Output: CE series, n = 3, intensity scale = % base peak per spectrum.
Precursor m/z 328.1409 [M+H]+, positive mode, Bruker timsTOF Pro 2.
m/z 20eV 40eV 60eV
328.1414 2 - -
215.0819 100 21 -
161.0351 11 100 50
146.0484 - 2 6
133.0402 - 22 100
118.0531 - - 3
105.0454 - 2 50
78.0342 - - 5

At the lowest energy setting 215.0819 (C12H11N2O2+) is the base peak; at the highest, 133.0402 (C7H5N2O+) is.
FRAGMENTS: 215.0819 C12H11N2O2+, 161.0351 C8H5N2O2+, 133.0402 C7H5N2O+, 105.0454 C6H5N2+
FORMULA: C16H17N5O3
SMILES: CN(Cc1ncon1)C(=O)c1ccc2c(c1)[nH]c(=O)n2CC1CC1
